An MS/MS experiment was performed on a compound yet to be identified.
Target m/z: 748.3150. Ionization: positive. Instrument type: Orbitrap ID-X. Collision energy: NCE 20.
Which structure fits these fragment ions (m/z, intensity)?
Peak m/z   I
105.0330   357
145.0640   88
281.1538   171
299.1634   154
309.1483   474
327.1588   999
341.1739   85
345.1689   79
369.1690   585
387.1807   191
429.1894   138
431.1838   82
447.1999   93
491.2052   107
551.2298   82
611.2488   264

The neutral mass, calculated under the [M+NH4]+ assumption, is 748.3150 - 18.0338 = 730.2812 Da.
Exam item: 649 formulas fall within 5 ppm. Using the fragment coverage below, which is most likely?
C41H46O10S 0.0 ppm, 100%
C43H43FN4O2S2 0.0 ppm, 100%
C37H42F4N4O5S 0.0 ppm, 100%
C36H45Cl2FN6O5 -0.1 ppm, 100%
C37H46O15 -3.4 ppm, 100%
Parsimony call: C37H46O15 (-3.4 ppm, RDBE 15) beats C41H46O10S, which covers the fragments equally but needs more heteroatom kinds.
Proposed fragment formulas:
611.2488 C33H39O11+, loss of C4H11NO4
105.0330 C7H5O+, loss of C30H45NO14; benzoyl
Record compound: Kansuinin A [C37H46O15] C=C1C(OC(C)=O)C(OC(=O)c2ccccc2)C(OC(C)=O)C(C)(C)C2OC(O)(C(C)C2=O)C2(OC(C)=O)CC(C)C(OC(C)=O)C2C1OC(C)=O
Biosynthetic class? Terpenoids; Diterpenoids
Reported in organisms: Euphorbia kansui
